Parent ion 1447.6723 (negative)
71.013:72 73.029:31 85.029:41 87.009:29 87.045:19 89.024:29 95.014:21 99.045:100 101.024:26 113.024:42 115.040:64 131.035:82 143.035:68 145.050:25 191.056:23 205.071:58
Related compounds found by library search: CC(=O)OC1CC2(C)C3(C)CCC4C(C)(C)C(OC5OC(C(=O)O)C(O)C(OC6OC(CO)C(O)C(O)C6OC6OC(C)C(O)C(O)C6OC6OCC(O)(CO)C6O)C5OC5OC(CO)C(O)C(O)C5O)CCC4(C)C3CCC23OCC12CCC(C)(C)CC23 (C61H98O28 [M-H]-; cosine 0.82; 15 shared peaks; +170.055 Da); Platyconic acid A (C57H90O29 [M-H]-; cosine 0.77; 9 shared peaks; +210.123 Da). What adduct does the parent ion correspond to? [M-H]-. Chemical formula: C69H108O32. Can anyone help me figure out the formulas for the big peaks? 205.071 C8H13O6-, 143.035 C6H7O4-, 131.035 C5H7O4-, 115.040 C5H7O3-, 113.024 C5H5O3-, 99.045 C5H7O2-, 85.029 C4H5O2-, 71.013 C3H3O2-. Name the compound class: Lipids and lipid-like molecules > Prenol lipids > Terpene glycosides. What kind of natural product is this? Terpenoids; Triterpenoids. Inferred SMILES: CC=C(C)C(=O)OC1C(OC(=O)C(C)=CC)C23C(O)CC4(C)C5(C)CCC6C(C)(C)C(OC7OC(C(=O)O)C(O)C(OC8OC(CO)C(O)C(O)C8OC8OC(C)C(O)C(O)C8OC8OCC(O)C(O)C8O)C7OC7OC(CO)C(O)C(O)C7O)CCC6(C)C5CCC4(OC2O)C3CC1(C)C. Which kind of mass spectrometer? Orbitrap ID-X. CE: 45% (normalized).
